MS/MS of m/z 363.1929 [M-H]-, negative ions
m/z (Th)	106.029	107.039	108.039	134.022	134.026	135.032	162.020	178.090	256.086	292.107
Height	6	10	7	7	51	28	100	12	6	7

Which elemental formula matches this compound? C19H28N2O5. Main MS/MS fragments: 256.086 C14H12N2O3-; 178.090 C10H12NO2-; 107.039 C6H5NO-. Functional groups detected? amide, alcohol, tertiary amine, benzene ring, pyrrolidine. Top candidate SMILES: CC(C)C(NC(=O)CN1CC(O)CC1CO)c1ccc2c(c1)OCCO2. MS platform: Bruker timsTOF Pro 2. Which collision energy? 60 eV. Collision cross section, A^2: 190.5.
